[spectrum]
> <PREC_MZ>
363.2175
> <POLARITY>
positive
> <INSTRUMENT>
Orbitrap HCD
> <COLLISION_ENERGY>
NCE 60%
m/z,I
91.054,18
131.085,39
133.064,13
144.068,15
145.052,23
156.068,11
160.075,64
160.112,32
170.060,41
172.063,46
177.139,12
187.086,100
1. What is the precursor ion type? [M+H]+
2. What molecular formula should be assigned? C22H26N4O
3. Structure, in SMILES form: COc1ccc(-c2[nH]ncc2CN2CC(CN)C(c3ccccc3)C2)cc1
